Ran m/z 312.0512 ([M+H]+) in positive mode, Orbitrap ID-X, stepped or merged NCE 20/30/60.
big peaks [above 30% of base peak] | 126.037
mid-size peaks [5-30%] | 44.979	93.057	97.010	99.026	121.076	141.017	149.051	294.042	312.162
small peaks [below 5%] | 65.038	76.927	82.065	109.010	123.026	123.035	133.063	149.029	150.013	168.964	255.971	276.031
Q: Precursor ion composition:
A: C14H15FNO2S2+
Q: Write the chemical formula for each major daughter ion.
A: 294.042 C14H13FNOS2+, 141.017 C7H6FS+, 126.037 C6H8NS+, 99.026 C5H7S+, 97.010 C5H5S+, 44.979 CHS+
Q: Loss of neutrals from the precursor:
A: H2O (water) to 294.042
Q: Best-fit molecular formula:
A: C14H14FNO2S2
Q: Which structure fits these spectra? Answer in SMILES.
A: O=C(CSc1ccc(F)cc1)NCC(O)c1ccsc1
